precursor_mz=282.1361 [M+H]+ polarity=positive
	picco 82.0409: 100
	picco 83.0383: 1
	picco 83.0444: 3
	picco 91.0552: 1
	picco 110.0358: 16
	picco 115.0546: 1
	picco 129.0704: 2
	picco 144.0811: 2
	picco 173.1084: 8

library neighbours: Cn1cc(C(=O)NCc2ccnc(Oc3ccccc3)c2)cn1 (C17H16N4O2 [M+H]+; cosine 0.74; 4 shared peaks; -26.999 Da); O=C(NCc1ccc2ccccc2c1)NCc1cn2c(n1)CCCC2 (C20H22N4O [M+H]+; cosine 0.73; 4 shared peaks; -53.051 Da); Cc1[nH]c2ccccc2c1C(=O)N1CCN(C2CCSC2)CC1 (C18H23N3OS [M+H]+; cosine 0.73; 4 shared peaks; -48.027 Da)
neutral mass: 281.1277
formula: C15H15N5O
smiles: N#CC1CN(C(=O)Cc2nc[nH]n2)CC1c1ccccc1
instrument: Bruker timsTOF Pro 2
collision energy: 40 eV
